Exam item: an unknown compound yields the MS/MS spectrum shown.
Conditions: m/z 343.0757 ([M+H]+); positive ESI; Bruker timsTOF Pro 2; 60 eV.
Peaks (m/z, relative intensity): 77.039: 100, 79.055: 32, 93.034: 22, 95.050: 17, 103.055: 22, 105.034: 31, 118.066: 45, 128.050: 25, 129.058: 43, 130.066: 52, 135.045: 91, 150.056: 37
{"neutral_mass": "342.0674", "precursor_ion": "C17H15N2O4S+", "fragments": "150.056 C8H8NO2+; 135.045 C8H7O2+; 130.066 C9H8N+; 129.058 C9H7N+; 118.066 C8H8N+; 105.034 C7H5O+; 79.055 C6H7+; 77.039 C6H5+", "diagnostic_ions": "77.039 = phenyl", "formula": "C17H14N2O4S", "rdbe": "12", "groups": "sulfonamide; benzene ring; pyridine", "smiles": "O=S(=O)(NCc1cccc2c1OCO2)c1cnc2ccccc2c1"}
